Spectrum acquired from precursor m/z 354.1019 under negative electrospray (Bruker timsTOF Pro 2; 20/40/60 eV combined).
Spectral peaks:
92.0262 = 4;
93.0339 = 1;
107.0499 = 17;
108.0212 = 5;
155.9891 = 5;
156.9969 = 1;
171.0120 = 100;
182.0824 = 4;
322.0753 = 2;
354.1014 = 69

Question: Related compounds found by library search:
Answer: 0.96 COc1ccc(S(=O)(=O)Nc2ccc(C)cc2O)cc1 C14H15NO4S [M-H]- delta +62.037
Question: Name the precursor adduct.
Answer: [M-H]-
Question: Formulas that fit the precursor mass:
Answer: C11H20Cl2FN7O (+0.4 ppm), C16H21NO6S (+0.6 ppm), C14H20F3NO4S (+7.5 ppm), C10H19F2N7OS2 (+8.8 ppm); 83 CHNOPSFCl formulas within 10 ppm
Question: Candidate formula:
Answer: C16H21NO6S
Question: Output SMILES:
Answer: COc1ccc(S(=O)(=O)CC(C)C(=O)N2CCC(C(=O)O)C2)cc1
Question: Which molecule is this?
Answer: 1-[3-(4-methoxybenzenesulfonyl)-2-methylpropanoyl]pyrrolidine-3-carboxylic acid
